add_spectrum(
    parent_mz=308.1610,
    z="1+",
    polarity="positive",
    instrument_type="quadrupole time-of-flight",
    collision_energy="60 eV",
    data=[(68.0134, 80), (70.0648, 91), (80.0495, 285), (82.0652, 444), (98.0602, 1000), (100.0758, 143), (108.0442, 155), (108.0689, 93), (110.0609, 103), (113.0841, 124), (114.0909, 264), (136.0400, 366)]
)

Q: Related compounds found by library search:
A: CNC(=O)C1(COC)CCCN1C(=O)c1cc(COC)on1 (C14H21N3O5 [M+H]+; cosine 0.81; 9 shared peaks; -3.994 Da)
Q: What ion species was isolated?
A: [M+H]+
Q: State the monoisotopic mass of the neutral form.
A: 307.1532
Q: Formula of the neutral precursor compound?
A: C15H21N3O4
Q: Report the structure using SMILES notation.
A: CNC(=O)C1(COC)CCCN1C(=O)c1cc(C2CC2)no1
